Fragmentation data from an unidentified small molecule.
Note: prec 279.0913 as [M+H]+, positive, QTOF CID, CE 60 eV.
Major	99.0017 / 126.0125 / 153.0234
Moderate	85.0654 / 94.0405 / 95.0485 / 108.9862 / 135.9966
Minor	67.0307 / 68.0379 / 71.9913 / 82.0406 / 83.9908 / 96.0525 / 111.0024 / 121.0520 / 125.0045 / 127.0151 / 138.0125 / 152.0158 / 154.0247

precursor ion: C12H15N4O2S+
fragments: 153.0234 C5H5N4S+, 135.9966 C5H2N3S+, 125.0045 C6H5OS+, 95.0485 C6H7O+, 85.0654 C5H9O+
formula: C12H14N4O2S
rdbe: 8
smiles: COC(=O)CC1(CSc2nc3ncncc3[nH]2)CC1
